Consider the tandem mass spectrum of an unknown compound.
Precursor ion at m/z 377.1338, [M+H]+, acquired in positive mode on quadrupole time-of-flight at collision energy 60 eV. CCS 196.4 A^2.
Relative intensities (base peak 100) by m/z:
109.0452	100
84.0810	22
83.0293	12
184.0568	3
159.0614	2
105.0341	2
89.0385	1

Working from [M+H]+: M = 377.1338 - 1.0073 = 376.1265 Da.
130 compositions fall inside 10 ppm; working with C19H21FN2O3S (+2.2 ppm; RDBE 10).
Product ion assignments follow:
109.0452 C7H6F+, loss of C12H16N2O3S; fluorobenzyl
84.0810 C5H10N+, loss of C14H12FNO3S; tetrahydropyridinium (piperidine type)
Substructure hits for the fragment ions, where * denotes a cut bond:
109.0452 *Cc1ccc(F)cc1
84.0810 *N1CCCCC1
Verdict: c1cc(C(=O)NCc2ccc(F)cc2)cc(S(=O)(=O)N2CCCCC2)c1 (formula C19H21FN2O3S).
